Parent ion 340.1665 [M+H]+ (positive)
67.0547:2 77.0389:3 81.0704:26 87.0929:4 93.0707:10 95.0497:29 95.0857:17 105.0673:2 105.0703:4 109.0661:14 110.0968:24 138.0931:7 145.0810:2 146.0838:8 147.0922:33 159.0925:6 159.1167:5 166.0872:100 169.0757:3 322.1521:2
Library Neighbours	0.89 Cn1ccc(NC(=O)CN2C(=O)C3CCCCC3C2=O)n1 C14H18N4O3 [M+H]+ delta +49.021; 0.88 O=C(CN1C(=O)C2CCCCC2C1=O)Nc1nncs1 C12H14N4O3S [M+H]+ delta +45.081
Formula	C19H21N3O3
Fragments	166.0872 C9H12NO2+, 147.0922 C9H11N2+, 110.0968 C7H12N+, 95.0497 C6H7O+, 81.0704 C6H9+
Smiles	Cc1cc2cc(NC(=O)CN3C(=O)C4CCCCC4C3=O)ccc2[nH]1
Instrument	Bruker timsTOF Pro 2
Collision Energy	40 eV
Ccs	182.9
